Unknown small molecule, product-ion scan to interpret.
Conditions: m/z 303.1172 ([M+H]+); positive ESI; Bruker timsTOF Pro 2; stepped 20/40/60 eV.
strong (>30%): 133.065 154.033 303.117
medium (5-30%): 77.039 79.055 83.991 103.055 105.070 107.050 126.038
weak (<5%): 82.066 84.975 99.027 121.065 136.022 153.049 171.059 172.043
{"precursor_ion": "C16H19N2O2S+", "fragments": "154.033 C7H8NOS+; 133.065 C9H9O+; 107.050 C7H7O+; 105.070 C8H9+; 83.991 C3H2NS+", "diagnostic_ions": "77.039 = phenyl", "formula": "C16H18N2O2S", "smiles": "CC(C)c1nc(C(=O)NC2COc3ccccc3C2)cs1", "name": "N-(3,4-dihydro-2H-1-benzopyran-3-yl)-2-(propan-2-yl)-1,3-thiazole-4-carboxamide"}
